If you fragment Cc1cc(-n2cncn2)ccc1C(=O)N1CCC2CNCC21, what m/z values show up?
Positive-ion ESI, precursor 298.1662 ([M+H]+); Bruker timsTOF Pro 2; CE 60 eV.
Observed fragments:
strong (>30%): 77.039 104.050 132.045
medium (5-30%): 78.034 131.061 158.071 159.056 186.067
